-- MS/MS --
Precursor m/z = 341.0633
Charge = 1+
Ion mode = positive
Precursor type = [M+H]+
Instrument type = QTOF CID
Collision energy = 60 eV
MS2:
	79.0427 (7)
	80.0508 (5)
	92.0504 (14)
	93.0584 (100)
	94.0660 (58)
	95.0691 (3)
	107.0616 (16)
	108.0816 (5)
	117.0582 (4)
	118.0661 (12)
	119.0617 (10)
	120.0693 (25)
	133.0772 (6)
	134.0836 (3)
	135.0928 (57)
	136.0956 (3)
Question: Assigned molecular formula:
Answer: C14H16N2O4S2
Question: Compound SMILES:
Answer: O=S(=O)(c1csc(C(=O)O)c1)N(Cc1cccnc1)C(C)C
